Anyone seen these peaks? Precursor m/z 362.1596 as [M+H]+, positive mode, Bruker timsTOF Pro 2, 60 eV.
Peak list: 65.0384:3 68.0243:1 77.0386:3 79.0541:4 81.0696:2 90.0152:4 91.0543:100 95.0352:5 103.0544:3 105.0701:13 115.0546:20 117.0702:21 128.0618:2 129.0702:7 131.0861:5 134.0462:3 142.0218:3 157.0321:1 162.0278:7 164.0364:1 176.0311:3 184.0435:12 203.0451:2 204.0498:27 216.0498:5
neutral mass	361.1514
diagnostic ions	91.0543 = benzyl/tropylium
formula	C18H18F3N5
smiles	CC1(Cc2ccccc2)CCCN1c1cc(C(F)(F)F)nc2ncnn12
